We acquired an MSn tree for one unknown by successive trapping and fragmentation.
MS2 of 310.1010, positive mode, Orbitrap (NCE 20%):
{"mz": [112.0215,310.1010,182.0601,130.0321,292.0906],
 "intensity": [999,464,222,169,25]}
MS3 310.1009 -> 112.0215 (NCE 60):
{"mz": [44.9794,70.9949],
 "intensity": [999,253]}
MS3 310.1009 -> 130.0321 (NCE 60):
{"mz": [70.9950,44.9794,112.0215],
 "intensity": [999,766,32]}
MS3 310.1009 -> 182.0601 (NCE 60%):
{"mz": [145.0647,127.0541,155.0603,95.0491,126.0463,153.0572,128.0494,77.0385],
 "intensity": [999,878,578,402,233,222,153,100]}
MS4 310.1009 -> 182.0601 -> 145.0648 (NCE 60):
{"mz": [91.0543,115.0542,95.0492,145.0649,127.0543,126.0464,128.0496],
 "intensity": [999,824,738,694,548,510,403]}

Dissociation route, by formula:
C17H16N3OS+ -(C12H10N2O)-> C5H6NS+
C17H16N3OS+ -(C5H8N2S)-> C12H8NO+
So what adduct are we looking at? [M+H]+. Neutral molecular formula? C17H15N3OS. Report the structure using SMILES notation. Cc1nc(CNC(=O)c2cncc(-c3ccccc3)c2)cs1.
